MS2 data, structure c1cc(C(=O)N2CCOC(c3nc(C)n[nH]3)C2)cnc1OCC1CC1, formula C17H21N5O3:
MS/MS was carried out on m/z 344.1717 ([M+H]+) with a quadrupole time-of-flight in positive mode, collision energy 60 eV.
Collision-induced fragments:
- over 30%: 94.029 [C5H4NO+]	122.024 [C6H4NO2+]
- 5 to 30%: 66.034 [C4H4N+]	77.039	81.045 [C4H5N2+]	98.072 [C4H8N3+]	126.066 [C5H8N3O+]
- up to 5%: 169.111
